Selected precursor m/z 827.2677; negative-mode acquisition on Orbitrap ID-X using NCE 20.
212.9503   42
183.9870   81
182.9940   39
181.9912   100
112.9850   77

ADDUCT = [M-H]-
FORMULA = C30H52O26
CLASS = Organooxygen compounds / Carbohydrates and carbohydrate conjugates
NP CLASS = Carbohydrates / Saccharides
SMILES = OCC1OC(OC2(COC3(COC4(COC5(CO)OC(CO)C(O)C5O)OC(CO)C(O)C4O)OC(CO)C(O)C3O)OC(CO)C(O)C2O)C(O)C(O)C1O
NAME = 1F-Fructofuranosylnystose
REPORTED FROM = Saussurea costus, Allium cepa
